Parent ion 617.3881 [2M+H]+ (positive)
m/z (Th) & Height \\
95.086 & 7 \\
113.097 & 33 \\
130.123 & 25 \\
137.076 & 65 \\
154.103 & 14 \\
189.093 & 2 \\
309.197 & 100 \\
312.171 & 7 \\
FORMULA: C17H25FN2O2
PRECURSOR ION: C34H51F2N4O4+
FRAGMENTS: 309.197 C17H26FN2O2+, 154.103 C9H13FN+, 137.076 C9H10F+, 130.123 C7H16NO+, 113.097 C7H13O+
RDBE: 6
SMILES: Cc1cc(CNC(=O)NC(C)C2CCOCC2)cc(C)c1F
INSTRUMENT: Bruker timsTOF Pro 2
COLLISION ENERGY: stepped 20/40/60 eV
CCS: 250.0
